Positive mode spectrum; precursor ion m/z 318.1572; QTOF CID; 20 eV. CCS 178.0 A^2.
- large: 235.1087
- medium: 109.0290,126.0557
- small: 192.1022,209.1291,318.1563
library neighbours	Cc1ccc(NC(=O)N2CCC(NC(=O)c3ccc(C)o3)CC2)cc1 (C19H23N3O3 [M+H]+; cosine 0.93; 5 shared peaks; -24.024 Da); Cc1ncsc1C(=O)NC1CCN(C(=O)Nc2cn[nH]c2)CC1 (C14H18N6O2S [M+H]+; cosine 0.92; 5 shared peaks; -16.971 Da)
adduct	[M+H]+
formula	C15H19N5O3
precursor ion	C15H20N5O3+
fragments	235.1087 C12H15N2O3+, 126.0557 C6H8NO2+, 109.0290 C6H5O2+
smiles	Cc1ccc(C(=O)NC2CCN(C(=O)Nc3cn[nH]c3)CC2)o1
